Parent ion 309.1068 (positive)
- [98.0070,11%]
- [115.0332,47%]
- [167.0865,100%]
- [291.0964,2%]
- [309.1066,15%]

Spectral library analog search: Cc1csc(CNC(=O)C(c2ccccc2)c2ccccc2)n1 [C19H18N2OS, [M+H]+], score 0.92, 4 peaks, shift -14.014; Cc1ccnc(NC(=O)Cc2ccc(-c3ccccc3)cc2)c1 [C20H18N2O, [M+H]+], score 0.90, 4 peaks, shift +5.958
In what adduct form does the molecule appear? [M+H]+
Composition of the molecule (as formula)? C18H16N2OS
Tentative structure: O=C(NCc1nccs1)C(c1ccccc1)c1ccccc1
Instrument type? Bruker timsTOF Pro 2
Collision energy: 20 eV
Collision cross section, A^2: 174.8
